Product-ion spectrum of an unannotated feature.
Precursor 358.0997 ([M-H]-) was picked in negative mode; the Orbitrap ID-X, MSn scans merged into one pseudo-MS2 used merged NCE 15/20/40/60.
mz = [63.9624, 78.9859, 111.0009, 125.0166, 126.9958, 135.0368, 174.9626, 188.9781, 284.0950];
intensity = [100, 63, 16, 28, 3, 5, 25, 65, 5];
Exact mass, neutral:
359.1070
Peak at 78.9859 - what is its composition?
CH3O2S-
m/z 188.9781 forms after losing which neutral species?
C8H15N3O
Which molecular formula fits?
C15H22ClN3O3S
How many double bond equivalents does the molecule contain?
6
Propose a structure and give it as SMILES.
CCN1CCN(C(=O)NCCS(=O)(=O)c2ccc(Cl)cc2)CC1
